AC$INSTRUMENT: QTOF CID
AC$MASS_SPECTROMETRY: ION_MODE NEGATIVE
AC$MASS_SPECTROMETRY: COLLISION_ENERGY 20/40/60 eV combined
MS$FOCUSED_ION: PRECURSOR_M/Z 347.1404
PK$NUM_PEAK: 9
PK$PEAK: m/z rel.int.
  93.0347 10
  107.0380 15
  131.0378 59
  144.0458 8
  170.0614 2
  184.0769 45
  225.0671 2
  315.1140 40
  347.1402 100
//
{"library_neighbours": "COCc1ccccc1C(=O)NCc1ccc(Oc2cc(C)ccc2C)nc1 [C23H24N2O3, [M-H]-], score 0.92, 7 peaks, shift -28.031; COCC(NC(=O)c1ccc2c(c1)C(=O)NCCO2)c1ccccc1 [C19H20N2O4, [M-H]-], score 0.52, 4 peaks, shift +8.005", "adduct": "[M-H]-", "formula": "C21H20N2O3", "fragments": "315.1140 C20H15N2O2-, 184.0769 C12H10NO-, 144.0458 C9H6NO-, 131.0378 C8H5NO-, 107.0380 C6H5NO-, 93.0347 C6H5O-", "smiles": "COCc1ccccc1C(=O)NCc1ccc(Oc2ccccc2)nc1"}
